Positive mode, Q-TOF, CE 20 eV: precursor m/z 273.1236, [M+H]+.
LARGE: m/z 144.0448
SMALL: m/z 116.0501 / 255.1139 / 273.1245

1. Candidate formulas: C15H16N2O3 (+0.8 ppm), C8H22ClN4O2P (-2.1 ppm), C8H13FN8O2 (+6.5 ppm), C8H21N2O6P (+9.6 ppm), C13H15F3N2O (+9.8 ppm); 28 CHNOPSFCl formulas within 10 ppm
2. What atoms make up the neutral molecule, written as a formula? C15H16N2O3
3. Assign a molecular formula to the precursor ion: C15H17N2O3+
4. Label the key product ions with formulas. 144.0448 C9H6NO+
5. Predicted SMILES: O=C(O)CC1CCCN1C(=O)c1ccc2[nH]ccc2c1
